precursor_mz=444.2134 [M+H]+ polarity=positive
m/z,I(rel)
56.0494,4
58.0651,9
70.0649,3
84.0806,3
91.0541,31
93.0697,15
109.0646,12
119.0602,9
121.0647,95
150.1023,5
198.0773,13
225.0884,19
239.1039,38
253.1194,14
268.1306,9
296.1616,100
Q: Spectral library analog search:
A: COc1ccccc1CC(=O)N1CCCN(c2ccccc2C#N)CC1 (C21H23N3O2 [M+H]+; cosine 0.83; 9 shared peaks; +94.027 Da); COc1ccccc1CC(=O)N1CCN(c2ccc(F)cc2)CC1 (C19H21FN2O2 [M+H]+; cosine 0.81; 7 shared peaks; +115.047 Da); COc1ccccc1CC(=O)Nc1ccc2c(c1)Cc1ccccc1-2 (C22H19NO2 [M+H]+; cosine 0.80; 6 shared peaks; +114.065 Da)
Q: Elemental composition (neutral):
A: C24H25N7O2
Q: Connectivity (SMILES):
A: COc1ccccc1CC(=O)N1CCCN(c2ccc3nnc(-c4cccnc4)n3n2)CC1
Q: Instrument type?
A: Orbitrap ID-X
Q: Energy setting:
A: NCE 60%
